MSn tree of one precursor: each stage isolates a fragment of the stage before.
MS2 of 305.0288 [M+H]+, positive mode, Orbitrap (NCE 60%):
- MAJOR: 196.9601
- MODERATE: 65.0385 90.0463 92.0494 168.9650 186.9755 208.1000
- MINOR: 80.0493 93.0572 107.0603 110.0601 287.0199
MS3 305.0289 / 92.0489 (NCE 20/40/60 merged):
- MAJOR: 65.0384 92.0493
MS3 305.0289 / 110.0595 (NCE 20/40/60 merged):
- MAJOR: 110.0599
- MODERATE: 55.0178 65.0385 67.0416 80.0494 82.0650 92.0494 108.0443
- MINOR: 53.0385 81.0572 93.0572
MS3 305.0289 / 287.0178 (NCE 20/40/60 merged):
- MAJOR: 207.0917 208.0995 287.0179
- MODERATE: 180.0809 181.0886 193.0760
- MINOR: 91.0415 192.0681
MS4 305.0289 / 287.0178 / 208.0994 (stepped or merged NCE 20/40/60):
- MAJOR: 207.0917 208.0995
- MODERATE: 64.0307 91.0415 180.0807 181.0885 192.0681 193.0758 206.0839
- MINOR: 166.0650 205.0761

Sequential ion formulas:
C14H14BrN2O+, minus C8H8BrNO gives C6H6N+
C14H14BrN2O+, minus H2O gives C14H12BrN2+, minus Br gives C14H12N2+
Formula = C14H13BrN2O
Name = 3-bromo-4-methyl-N-(3-pyridinylmethyl)benzamide
Smiles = c1ccncc1CNC(=O)c1ccc(C)c(Br)c1
